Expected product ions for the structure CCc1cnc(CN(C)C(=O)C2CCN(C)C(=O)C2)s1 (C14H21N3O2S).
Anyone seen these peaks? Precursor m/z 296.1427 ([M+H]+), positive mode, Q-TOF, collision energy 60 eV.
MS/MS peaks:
(65.039, 0.22) [C5H5+] (84.082, 0.20) [C5H10N+] (93.058, 0.18) [C6H7N+] (94.066, 0.18) [C6H8N+]
(99.027, 1.00) (112.076, 0.17) [C6H10NO+] (114.039, 0.39) [C5H8NS+] (126.038, 0.65) [C6H8NS+]
